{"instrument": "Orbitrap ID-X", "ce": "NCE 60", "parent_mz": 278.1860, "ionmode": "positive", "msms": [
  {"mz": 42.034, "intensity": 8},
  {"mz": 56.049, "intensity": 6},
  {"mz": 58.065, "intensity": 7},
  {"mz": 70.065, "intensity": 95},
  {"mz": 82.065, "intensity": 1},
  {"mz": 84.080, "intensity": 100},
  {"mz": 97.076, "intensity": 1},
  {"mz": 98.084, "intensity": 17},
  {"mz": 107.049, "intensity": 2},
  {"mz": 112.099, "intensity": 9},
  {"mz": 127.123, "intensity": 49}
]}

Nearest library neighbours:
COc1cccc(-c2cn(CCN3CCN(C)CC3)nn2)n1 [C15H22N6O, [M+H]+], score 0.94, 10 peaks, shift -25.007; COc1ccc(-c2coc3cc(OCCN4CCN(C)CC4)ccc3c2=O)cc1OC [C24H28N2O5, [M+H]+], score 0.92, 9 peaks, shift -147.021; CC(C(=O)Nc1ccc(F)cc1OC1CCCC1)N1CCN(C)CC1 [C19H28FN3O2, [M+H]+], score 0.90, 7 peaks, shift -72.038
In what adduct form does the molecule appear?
[M+H]+
Monoisotopic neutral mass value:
277.1790
Composition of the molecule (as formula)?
C15H23N3O2
What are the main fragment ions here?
127.123 C7H15N2+; 84.080 C5H10N+; 70.065 C4H8N+
Structure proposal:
CC(C(=O)NCc1cccc(O)c1)N1CCN(C)CC1
